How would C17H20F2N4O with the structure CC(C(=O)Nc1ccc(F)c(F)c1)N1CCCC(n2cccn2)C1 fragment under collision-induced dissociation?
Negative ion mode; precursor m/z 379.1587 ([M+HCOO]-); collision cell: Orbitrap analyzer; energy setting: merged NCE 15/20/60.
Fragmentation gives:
productMz 333.1532 | abundance 100 | assignment C17H19F2N4O- / productMz 311.1689 | abundance 3 / productMz 183.0118 | abundance 2 / productMz 182.0427 | abundance 8 | assignment C9H6F2NO- / productMz 128.0320 | abundance 14 | assignment C6H4F2N- / productMz 67.0300 | abundance 66 | assignment C3H3N2- / productMz 44.9980 | abundance 5
